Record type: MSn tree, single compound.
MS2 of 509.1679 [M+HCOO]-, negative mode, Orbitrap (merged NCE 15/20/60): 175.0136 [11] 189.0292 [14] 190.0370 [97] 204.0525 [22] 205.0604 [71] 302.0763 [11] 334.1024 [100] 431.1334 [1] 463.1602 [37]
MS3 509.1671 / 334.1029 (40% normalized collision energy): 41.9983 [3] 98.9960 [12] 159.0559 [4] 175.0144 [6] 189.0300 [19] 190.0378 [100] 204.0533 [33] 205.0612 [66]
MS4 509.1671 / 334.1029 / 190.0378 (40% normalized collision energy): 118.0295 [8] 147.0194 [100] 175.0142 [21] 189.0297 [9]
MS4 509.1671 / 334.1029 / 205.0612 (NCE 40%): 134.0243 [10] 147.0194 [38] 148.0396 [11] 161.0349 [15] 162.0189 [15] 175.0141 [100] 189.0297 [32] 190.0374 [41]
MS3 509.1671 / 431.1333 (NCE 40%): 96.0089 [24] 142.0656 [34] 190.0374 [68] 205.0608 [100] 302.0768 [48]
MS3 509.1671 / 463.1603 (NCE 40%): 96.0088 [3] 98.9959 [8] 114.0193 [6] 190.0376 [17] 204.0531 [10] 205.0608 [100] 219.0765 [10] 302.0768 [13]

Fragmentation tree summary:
C25H25N4O8-, minus C10H9NO2 gives C15H16N3O6-, minus C6H10NO3 gives C9H6N2O3-
C25H25N4O8-, minus C10H9NO2 gives C15H16N3O6-, minus C5H7NO3 gives C10H9N2O3-
C25H25N4O8-, minus CH2O2 gives C24H23N4O6-
1. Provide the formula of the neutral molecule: C24H24N4O6
2. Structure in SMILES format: COC(=O)C(Cc1c[nH]c2ccccc12)NC(=O)Cn1cnc2cc(OC)c(OC)cc2c1=O
